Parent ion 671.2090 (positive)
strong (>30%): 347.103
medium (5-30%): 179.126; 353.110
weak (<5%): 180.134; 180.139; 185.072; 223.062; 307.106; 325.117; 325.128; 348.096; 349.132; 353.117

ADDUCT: [2M+Na]+
NEUTRAL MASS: 324.1110
FORMULA: C18H16N2O4
RDBE: 12
GROUPS: carboxylic acid, amide, benzene ring, pyridine, furan
SMILES: c1ccncc1CN(CCC(=O)O)C(=O)c1coc2ccccc12
INSTRUMENT: Bruker timsTOF Pro 2
COLLISION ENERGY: stepped 20/40/60 eV
CCS: 247.1
